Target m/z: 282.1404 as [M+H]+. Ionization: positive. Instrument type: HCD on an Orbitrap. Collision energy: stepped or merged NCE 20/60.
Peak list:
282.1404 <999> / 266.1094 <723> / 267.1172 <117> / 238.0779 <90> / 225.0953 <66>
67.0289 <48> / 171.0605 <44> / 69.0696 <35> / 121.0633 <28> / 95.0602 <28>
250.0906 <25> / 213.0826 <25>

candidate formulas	C11H24ClN3OS (+0.9 ppm), C17H16FN3 (+1.1 ppm), C8H19N5O6 (-1.5 ppm), C7H14F3N9 (+2.5 ppm), C14H17F2N3O (-3.0 ppm); 9 CHNOPSFCl formulas within 5 ppm
formula	C17H16FN3
neutral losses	CH3 (a methyl radical) to 267.1172
groups	benzene ring, pyrimidine, aryl fluoride
smiles	CC(C)c1cc(-c2ccc(F)c3ccccc23)nc(N)n1
